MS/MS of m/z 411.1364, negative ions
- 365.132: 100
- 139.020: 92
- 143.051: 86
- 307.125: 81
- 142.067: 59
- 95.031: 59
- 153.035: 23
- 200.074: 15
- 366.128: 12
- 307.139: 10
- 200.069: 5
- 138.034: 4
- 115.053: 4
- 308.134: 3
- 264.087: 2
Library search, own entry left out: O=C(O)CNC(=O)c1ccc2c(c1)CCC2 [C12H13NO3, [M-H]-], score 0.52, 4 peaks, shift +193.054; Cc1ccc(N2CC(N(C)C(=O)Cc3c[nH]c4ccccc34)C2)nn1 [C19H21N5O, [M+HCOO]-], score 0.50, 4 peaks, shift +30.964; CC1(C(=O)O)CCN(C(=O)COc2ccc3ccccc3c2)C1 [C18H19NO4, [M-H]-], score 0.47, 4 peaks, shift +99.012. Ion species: [M+HCOO]-. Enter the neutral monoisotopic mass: 366.1380. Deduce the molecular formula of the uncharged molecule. C21H19FN2O3. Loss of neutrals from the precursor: CH2O2 (formic acid from the adduct) to 365.132. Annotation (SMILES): O=C(COc1ccc2ccccc2c1)NCCNC(=O)c1ccc(F)cc1. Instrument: Bruker timsTOF Pro 2. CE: stepped 20/40/60 eV. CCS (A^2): 196.0.
